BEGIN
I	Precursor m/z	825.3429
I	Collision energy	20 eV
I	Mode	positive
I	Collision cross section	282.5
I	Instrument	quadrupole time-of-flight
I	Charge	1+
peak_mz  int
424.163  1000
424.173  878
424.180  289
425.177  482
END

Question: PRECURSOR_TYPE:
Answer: [2M+Na]+
Question: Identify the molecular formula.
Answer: C21H27N3O3S
